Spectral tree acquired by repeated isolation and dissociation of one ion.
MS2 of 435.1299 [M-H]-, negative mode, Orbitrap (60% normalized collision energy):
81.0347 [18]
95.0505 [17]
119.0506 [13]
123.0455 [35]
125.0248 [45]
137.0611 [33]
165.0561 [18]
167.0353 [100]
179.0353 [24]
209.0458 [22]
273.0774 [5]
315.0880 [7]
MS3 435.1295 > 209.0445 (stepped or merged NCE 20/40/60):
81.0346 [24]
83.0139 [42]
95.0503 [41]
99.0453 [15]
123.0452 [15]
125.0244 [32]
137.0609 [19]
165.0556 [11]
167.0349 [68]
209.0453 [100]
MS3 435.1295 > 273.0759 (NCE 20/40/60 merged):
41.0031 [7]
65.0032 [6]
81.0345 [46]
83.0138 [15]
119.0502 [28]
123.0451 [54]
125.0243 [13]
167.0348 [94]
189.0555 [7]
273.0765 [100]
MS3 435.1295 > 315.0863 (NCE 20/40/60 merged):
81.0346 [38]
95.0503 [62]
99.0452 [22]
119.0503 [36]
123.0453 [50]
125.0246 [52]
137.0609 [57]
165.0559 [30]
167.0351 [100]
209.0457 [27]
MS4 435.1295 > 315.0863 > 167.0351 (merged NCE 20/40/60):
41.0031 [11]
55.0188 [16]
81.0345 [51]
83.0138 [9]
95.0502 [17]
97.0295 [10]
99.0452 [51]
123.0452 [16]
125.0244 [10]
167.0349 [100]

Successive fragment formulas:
C21H23O10- -(C11H14O5)-> C10H9O5-
C21H23O10- -(C6H10O5)-> C15H13O5-
C21H23O10- -(C4H8O4)-> C17H15O6- -(C9H8O2)-> C8H7O4-
{"formula": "C21H24O10", "np_class": "Shikimates and Phenylpropanoids; Flavonoids", "smiles": "O=C(CCc1ccc(O)cc1)c1c(O)cc(O)c(C2OC(CO)C(O)C(O)C2O)c1O", "name": "Nothofagin"}
